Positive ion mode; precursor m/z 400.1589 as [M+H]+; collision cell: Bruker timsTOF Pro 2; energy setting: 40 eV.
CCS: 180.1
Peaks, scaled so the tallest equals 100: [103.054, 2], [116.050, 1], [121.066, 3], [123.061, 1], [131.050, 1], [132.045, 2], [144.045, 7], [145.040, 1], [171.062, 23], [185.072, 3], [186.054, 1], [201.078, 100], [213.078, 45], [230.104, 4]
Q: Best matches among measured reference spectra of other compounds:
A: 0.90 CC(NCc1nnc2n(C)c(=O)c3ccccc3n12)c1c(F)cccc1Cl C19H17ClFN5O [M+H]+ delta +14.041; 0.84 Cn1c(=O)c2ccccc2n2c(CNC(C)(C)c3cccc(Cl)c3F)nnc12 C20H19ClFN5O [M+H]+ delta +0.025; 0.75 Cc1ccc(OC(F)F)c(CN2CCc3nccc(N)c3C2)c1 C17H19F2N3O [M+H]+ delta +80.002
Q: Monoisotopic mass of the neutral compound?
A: 399.1507
Q: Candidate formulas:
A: C20H19F2N5O2 (+2.4 ppm), C16H25ClF3N3O3 (-5.1 ppm), C10H25F3N5O6P (+5.4 ppm), C15H22FN7O3S (+6.9 ppm), C12H27Cl2N9S (+7.3 ppm); 116 CHNOPSFCl formulas within 10 ppm
Q: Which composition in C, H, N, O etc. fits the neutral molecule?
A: C20H19F2N5O2
Q: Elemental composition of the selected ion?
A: C20H20F2N5O2+
Q: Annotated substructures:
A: secondary amine; benzene ring; pyrimidine
Q: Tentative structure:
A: n1(C)c(=O)c2ccccc2n2c(CNC(C)c3cccc(OC(F)F)c3)nnc12
